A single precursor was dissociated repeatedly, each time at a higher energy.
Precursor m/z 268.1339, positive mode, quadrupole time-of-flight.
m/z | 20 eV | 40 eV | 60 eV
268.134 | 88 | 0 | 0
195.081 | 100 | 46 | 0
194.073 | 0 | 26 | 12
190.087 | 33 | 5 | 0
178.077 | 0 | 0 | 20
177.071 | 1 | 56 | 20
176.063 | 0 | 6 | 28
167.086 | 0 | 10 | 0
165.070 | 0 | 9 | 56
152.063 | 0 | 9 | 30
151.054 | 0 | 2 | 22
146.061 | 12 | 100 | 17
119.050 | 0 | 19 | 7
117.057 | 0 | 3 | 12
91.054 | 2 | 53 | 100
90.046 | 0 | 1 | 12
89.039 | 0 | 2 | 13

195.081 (C14H11O+) is most intense at low collision energy but is overtaken by 91.054 (C7H7+) at high collision energy.
Question: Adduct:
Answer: [M+H]+
Question: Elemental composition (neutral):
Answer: C17H17NO2
Question: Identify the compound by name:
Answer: 1-(2-benzylbenzoyl)azetidin-3-ol
Question: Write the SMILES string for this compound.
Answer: c1ccccc1Cc1ccccc1C(=O)N1CC(O)C1
